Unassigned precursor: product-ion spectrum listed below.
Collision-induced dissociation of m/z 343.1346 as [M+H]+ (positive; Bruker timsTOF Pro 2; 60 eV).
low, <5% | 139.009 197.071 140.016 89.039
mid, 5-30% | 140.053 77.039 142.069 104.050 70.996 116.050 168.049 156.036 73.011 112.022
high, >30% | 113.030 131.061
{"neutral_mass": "342.1263", "precursor_ion": "C16H19N6OS+", "fragments": "140.053 C7H10NS+, 113.030 C5H7NS+, 77.039 C6H5+", "diagnostic_ions": "77.039 = phenyl", "formula": "C16H18N6OS", "rdbe": "11", "groups": "amide; benzene ring; thiazole", "smiles": "CCCc1nc(C)c(C(=O)NCc2ccc(-c3nnn[nH]3)cc2)s1"}
